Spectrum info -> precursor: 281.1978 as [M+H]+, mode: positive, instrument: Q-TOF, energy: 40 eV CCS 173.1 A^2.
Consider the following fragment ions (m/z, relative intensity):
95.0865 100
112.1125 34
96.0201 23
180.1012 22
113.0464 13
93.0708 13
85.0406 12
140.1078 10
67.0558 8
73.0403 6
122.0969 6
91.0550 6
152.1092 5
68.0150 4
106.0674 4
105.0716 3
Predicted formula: C14H24N4O2. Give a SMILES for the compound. n1nn(C(C)(C)C)cc1C(=O)NC(CO)C1CCCC1.
